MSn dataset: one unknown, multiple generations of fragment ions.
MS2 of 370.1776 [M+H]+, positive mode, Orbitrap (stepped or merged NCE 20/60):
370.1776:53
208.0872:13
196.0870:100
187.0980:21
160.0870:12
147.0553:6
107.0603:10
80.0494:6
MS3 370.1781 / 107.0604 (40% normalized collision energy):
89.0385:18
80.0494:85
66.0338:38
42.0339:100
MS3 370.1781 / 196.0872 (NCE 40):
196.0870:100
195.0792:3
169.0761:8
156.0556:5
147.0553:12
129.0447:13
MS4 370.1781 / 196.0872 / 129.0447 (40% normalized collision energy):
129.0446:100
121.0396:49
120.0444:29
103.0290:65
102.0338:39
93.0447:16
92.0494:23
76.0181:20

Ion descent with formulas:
C21H20N7+, minus C9H10N4 gives C12H10N3+
Question: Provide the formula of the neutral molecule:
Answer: C21H19N7
Question: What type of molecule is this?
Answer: Organoheterocyclic compounds > Diazanaphthalenes > Naphthyridines
Question: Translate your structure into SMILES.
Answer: Cc1ncc(C)n2nc(C3CC3c3nc4c5cccnc5ccn4c3C)nc12
